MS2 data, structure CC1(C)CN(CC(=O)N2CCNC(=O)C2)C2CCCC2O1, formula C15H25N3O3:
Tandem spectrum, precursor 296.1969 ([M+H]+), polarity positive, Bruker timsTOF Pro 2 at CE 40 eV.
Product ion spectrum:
{"Mz": [67.0541, 84.0808, 96.0808, 110.0974, 112.0759, 126.0914, 129.0673, 150.1292, 155.1308, 168.1389, 212.1393, 296.1973],
 "intensity": [2, 32, 4, 3, 3, 3, 2, 3, 2, 100, 6, 3]}
Ion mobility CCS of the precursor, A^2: 174.0
